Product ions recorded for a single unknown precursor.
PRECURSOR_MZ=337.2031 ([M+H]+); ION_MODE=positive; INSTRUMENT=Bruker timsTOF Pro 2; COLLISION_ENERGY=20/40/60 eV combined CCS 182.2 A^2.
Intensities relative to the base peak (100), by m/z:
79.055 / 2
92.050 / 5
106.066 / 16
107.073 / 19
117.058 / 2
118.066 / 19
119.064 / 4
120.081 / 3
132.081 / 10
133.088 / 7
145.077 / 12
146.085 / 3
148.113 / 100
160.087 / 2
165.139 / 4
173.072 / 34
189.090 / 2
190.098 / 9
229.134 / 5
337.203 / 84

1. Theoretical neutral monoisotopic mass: 336.1950
2. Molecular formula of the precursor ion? C20H25N4O+
3. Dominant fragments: 173.072 C10H9N2O+; 148.113 C10H14N+; 118.066 C8H8N+
4. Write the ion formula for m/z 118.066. C8H8N+
5. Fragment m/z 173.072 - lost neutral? C10H16N2
6. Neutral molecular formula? C20H24N4O
7. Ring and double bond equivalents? 11
8. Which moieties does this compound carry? secondary amine; pyridine; pyrimidine
9. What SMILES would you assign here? n1cccc(C)c1C(NCc1cc(=O)n2cccc(C)c2n1)C(C)C
